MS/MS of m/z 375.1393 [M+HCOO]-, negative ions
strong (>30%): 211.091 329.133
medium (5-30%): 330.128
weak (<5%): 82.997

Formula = C18H22N2O2S
Precursor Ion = C19H23N2O4S-
Smiles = CCCC(NC(=O)Cc1ccccc1)C(=O)NCc1cccs1
Instrument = Bruker timsTOF Pro 2
Collision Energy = stepped 20/40/60 eV
Ccs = 268.6
